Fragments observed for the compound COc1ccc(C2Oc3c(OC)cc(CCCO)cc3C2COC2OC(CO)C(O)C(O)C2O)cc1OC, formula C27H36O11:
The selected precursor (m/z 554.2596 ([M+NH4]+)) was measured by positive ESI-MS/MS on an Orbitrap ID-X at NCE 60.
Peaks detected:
high [> 30 %]: 151.0754 [C9H11O2+] 165.0912 [C10H13O2+]
mid [5–30 %]: 150.0676 [C9H10O2+] 241.1228 [C16H17O2+] 189.0913 [C12H13O2+] 163.0755 [C10H11O2+] 267.1382 [C18H19O2+] 137.0598 [C8H9O2+] 161.0599 [C10H9O2+] 267.1021 [C17H15O3+] 157.0648 [C11H9O+] 85.0282 [C4H5O2+] 105.0696 [C8H9+] 129.0698 [C10H9+] 175.0756 [C11H11O2+] 209.0967
